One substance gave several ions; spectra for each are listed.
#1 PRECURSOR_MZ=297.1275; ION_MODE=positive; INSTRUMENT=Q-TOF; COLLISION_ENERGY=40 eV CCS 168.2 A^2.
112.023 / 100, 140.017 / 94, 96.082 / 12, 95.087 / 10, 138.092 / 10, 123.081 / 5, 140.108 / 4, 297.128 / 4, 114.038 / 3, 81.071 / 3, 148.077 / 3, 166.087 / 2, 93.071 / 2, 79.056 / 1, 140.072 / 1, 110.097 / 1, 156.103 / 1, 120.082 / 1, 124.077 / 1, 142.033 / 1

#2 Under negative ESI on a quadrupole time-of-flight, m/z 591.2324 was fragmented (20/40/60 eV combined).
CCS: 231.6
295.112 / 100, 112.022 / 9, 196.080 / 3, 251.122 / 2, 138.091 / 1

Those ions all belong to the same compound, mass 296.1202 from 297.1275 as [M+H]+, 296.1198 from 591.2324 as [2M-H]-.
Formula	C14H20N2O3S
Fragments	from the [2M-H]- precursor, 295.112 C14H19N2O3S-; 112.022 C5H6NS-
Smiles	CCc1ncc(C(=O)N2CCCC(CCC(=O)O)C2)s1
